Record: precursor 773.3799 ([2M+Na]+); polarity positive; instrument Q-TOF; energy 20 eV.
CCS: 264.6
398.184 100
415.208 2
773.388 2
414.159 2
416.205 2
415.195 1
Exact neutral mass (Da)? 375.1947. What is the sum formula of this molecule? C23H25N3O2. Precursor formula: C46H50N6NaO4+.
